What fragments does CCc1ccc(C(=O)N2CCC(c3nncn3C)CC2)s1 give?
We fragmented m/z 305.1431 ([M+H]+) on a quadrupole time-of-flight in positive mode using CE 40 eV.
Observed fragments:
> 77.0388	0.023
> 111.0268	0.030 "C6H7S+"
> 123.0794	0.026
> 123.9982	0.053
> 139.0220	1.000 "C7H7OS+"
> 141.0181	0.052
> 150.1034	0.075 "C8H12N3+"
> 193.1097	0.127 "C9H13N4O+"
Collision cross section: 171.9
